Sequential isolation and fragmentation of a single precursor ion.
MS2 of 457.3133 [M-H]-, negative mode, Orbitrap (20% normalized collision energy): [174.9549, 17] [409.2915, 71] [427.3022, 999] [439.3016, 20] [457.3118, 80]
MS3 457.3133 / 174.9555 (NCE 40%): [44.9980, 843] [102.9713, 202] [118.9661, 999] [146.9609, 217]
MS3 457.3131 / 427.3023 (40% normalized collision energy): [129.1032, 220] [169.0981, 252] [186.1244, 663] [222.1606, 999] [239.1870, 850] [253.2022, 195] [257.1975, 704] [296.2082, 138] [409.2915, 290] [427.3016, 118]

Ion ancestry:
C21H41N6O5-, minus CH2O gives C20H39N6O4-
FORMULA	C21H42N6O5
SMILES	C(CN)CCC(NC(=O)C(CO)NC(=O)C(N)CC(C)C)C(=O)NC(CC(C)C)C(N)=O
NAME	LSKL, Inhibitor of Thrombospondin (TSP-1)
